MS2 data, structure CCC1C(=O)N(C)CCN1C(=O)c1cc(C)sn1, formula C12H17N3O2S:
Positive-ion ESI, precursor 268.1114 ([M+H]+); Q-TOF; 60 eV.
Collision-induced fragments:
+++ (above 30% of base peak): 126.0016 [C5H4NOS+], 98.0065 [C4H4NS+]
++ (5-30%): 183.0578 [C8H11N2OS+], 125.0172 [C5H5N2S+], 70.9960, 69.9750
+ (below 5%): 132.0682, 131.0609
